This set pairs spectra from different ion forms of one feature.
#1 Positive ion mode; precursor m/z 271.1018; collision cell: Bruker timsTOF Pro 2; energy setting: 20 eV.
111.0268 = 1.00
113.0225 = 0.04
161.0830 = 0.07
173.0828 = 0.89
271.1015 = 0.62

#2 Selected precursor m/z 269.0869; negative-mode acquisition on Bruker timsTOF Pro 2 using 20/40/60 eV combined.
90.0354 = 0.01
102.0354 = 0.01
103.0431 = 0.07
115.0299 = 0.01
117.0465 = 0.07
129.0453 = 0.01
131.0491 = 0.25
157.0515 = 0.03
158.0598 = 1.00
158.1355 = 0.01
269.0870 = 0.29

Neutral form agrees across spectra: 270.0945 from 271.1018 as [M+H]+; 270.0942 from 269.0869 as [M-H]-.
Question: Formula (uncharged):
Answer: C14H14N4S
Question: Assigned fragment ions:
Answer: from the [M-H]- precursor, 158.0598 C8H6N4-; 103.0431 C7H5N-
Question: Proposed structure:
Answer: Cc1ccc(CNc2cccc(-c3nnc[nH]3)c2)s1
